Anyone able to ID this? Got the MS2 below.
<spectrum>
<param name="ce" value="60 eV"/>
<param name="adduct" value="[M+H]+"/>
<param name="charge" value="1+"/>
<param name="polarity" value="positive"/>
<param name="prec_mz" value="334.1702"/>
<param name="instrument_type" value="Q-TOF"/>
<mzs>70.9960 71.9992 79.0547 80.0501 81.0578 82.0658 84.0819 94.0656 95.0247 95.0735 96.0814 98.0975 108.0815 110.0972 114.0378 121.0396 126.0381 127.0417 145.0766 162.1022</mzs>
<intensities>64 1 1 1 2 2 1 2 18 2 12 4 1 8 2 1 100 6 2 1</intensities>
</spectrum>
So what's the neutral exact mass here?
333.1623
What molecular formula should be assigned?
C16H23N5OS
Hydrogen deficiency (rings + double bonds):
8
Best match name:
N-({1-[(2-ethyl-1,3-thiazol-4-yl)methyl]piperidin-4-yl}methyl)-1H-pyrazole-3-carboxamide
Connectivity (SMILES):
CCc1nc(CN2CCC(CNC(=O)c3cc[nH]n3)CC2)cs1
